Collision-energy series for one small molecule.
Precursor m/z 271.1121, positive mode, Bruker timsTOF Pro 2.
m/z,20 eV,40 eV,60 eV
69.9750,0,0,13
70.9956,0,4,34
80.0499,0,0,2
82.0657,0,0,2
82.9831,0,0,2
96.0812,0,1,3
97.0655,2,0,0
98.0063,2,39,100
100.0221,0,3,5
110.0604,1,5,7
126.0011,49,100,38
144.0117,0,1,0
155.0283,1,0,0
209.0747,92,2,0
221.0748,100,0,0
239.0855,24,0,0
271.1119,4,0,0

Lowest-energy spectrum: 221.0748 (C11H13N2OS+) on top. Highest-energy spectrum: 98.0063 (C4H4NS+) on top.
{"adduct": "[M+H]+", "fragments": "239.0855 C11H15N2O2S+; 221.0748 C11H13N2OS+; 209.0747 C10H13N2OS+; 126.0011 C5H4NOS+; 98.0063 C4H4NS+", "formula": "C12H18N2O3S", "smiles": "COC1(CO)CCCN(C(=O)c2cc(C)sn2)C1"}
